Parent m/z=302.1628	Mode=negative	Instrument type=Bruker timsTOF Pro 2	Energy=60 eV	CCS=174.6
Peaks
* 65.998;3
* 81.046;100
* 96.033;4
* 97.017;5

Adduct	[M-H]-
Formula	C15H21N5O2
Fragments	81.046 C4H5N2-
Smiles	Cc1cnn(CC2CCCN2CC(=O)Nc2cc(C)no2)c1
